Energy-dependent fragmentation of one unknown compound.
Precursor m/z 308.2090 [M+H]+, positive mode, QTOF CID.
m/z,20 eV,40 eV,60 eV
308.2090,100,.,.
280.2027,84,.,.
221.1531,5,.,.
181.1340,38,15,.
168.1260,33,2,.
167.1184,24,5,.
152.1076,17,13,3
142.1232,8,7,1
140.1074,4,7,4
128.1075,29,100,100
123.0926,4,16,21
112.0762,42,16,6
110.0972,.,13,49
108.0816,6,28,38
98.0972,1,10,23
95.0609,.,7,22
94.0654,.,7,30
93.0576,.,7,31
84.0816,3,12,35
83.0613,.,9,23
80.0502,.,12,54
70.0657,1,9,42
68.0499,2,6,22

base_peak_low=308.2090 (C15H26N5O2+); base_peak_high=128.1075 (C7H14NO+)
Which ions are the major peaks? 168.1260 C7H14N5+, 128.1075 C7H14NO+, 112.0762 C6H10NO+, 110.0972 C7H12N+, 108.0816 C7H10N+, 98.0972 C6H12N+, 94.0654 C6H8N+, 93.0576 C6H7N+. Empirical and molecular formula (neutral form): C15H25N5O2. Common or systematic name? N-(cyclopropylmethyl)-2-(4-{[(2R,6S)-2,6-dimethylmorpholin-4-yl]methyl}-1H-1,2,3-triazol-1-yl)acetamide. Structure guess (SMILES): N(CC1CC1)C(=O)Cn1cc(CN2CC(C)OC(C)C2)nn1.
